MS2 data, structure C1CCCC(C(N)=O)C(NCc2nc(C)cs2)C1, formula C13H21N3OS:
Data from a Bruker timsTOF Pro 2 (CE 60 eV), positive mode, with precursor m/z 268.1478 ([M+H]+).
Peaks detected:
67.0550:23.8%,
70.9957:52.5%,
72.0034:88.1%,
85.0113:22.2%,
93.0705:19.0%,
95.0862:81.7%,
100.0220:82.1%,
112.0221:100.0%
